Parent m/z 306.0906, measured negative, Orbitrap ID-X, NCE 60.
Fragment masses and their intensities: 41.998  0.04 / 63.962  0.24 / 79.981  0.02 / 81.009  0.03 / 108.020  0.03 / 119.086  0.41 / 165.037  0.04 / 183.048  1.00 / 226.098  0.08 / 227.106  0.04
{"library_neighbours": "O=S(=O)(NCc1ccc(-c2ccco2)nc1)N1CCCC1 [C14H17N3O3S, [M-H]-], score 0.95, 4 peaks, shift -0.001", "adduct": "[M-H]-", "neutral_mass": "307.0991", "candidate_formulas": "C8H20Cl2FN5O2 (+0.2 ppm), C13H19ClFNO4 (-2.6 ppm), C14H17N3O3S (-3.9 ppm), C8H16F3N3O6 (-4.0 ppm); 24 CHNOPSFCl formulas within 5 ppm", "formula": "C14H17N3O3S", "fragments": "183.048 C9H11O2S-; 165.037 C9H9OS-; 119.086 C9H11-; 63.962 O2S-", "smiles": "COc1ncc(NS(=O)(=O)c2c(C)cc(C)cc2C)cn1"}
